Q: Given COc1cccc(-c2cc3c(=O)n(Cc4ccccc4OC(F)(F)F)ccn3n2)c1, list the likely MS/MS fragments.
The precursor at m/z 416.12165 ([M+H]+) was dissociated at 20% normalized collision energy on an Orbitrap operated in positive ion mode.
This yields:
```text
416.12076, 100%
175.03638, 26%
109.04473, 2%
```
